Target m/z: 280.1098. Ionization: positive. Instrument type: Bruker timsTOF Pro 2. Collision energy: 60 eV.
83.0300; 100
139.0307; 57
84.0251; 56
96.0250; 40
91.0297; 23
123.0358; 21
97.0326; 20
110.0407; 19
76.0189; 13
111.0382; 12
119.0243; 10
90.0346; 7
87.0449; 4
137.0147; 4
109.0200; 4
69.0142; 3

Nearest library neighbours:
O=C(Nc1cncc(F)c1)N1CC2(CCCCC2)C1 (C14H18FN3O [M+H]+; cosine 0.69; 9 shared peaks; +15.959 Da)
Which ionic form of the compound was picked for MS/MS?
[M+H]+
Formula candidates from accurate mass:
C13H14FN3O3 (+2.2 ppm), C11H16F3N3S (+2.9 ppm), C13H14F5N (-7.6 ppm); 26 CHNOPSFCl formulas within 10 ppm
What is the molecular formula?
C13H14FN3O3
Peak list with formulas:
119.0243 C6H3N2O+; 97.0326 C5H4FN+; 96.0250 C5H3FN+
What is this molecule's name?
4-[5-(3-ethoxyoxolan-3-yl)-1,3,4-oxadiazol-2-yl]-3-fluoropyridine
Annotated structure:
C1COCC1(OCC)c1nnc(-c2ccncc2F)o1
